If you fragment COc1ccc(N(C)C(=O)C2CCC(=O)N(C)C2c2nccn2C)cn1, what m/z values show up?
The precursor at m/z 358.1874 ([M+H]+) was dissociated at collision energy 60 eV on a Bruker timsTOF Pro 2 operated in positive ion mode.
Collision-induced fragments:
Tall, above 30% of base peak:
133.0763 [C8H9N2+] 137.0715 [C7H9N2O+] 161.0713 [C9H9N2O+]
Medium, 5-30%:
82.0656 [C5H8N+] 83.0605 [C4H7N2+] 95.0605 [C5H7N2+] 96.0445 [C5H6NO+] 96.0679 [C5H8N2+] 97.0766 [C5H9N2+] 109.0764 [C6H9N2+] 120.0683 [C7H8N2+] 121.0760 [C7H9N2+] 124.0870 [C6H10N3+] 132.0686 [C8H8N2+] 135.0916 [C8H11N2+] 138.0556 [C7H8NO2+] 175.0870 [C10H11N2O+] 189.0664 [C10H9N2O2+] 203.0809 [C11H11N2O2+] 217.0974 [C12H13N2O2+]
